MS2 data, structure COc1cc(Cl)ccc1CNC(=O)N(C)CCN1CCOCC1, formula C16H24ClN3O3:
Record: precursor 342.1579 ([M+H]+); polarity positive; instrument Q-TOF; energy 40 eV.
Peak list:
**> 30 %** 155.0268, 114.0921
**5–30 %** 157.0657, 125.0162
**≤ 5 %** 255.0895, 145.1339, 129.0706, 128.0632
